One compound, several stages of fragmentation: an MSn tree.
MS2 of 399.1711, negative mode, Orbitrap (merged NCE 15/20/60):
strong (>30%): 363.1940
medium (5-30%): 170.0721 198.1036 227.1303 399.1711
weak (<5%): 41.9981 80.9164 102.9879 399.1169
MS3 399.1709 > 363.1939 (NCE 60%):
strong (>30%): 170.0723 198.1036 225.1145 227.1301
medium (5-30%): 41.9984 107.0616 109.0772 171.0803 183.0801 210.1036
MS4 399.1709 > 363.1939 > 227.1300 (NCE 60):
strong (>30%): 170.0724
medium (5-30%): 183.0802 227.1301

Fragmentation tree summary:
C20H24ClN6O- -(ClH)-> C20H23N6O- -(C7H8N2O)-> C13H15N4-
Adduct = [M+Cl]-
Formula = C20H24N6O
Smiles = CC(C)(C(=O)N1CCC(c2nc(-c3ccccc3)n[nH]2)CC1)c1cnc[nH]1
